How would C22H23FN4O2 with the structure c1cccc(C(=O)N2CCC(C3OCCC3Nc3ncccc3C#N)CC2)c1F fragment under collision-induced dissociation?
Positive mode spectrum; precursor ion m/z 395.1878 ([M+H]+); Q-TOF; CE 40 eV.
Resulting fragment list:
>30% | 123.0248
5-30% | 146.0719, 158.0717, 95.0297, 395.1882
<5% | 119.0861, 91.0547, 152.0514, 220.1141, 137.0966, 93.0703
CCS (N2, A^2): 188.8
